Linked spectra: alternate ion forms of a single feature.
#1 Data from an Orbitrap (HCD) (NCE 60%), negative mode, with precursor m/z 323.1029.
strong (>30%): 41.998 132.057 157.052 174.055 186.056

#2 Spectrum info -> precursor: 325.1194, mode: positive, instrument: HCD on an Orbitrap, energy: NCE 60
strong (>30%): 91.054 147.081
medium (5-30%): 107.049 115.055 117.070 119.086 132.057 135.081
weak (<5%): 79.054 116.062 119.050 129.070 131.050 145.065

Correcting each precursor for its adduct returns 324.1102 from 323.1029 as [M-H]-, 324.1121 from 325.1194 as [M+H]+.
{"formula": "C18H16N2O4", "fragments": "from the [M-H]- precursor, 174.055 C10H8NO2-; 132.057 C9H8O-; 41.998 CNO-", "smiles": "COc1ccc(C2(C(=O)Nc3cc(-c4ccco4)no3)CC2)cc1", "name": "N-[3-(FURAN-2-YL)-1,2-OXAZOL-5-YL]-1-(4-METHOXYPHENYL)CYCLOPROPANE-1-CARBOXAMIDE"}
